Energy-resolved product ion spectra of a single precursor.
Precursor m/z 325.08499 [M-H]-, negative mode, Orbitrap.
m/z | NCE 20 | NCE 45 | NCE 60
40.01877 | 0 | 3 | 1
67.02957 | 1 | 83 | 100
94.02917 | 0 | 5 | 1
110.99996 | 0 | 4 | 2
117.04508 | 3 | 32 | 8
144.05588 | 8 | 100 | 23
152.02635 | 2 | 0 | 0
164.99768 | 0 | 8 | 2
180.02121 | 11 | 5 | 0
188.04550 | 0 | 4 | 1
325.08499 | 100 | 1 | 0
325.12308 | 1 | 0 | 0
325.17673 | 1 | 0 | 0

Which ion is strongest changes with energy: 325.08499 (C17H14ClN4O-) at the low end, 67.02957 (C3H3N2-) at the high end.
{"formula": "C17H15ClN4O", "smiles": "n1cccn1-c1ccc(C(=O)NC(C)c2ccc(Cl)cc2)cn1"}
